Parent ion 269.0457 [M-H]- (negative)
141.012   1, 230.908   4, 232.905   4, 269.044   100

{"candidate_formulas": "C15H10O5 (+0.6 ppm), C7H11F5O5 (+1.2 ppm), C8H7F5N4O (-3.8 ppm); 19 CHNOPSFCl formulas within 5 ppm", "formula": "C15H10O5", "instrument": "Orbitrap ID-X", "collision_energy": "NCE 20"}
